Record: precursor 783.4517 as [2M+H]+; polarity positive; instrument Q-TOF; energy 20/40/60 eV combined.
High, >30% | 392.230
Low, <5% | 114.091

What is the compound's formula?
C19H29N5O4
Detected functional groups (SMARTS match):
amide; tertiary amine; pyridine; morpholine
Molecule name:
N3,N5-bis[(4-methylmorpholin-2-yl)methyl]pyridine-3,5-dicarboxamide
Predicted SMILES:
CN1CCOC(CNC(=O)c2cncc(C(=O)NCC3CN(C)CCO3)c2)C1
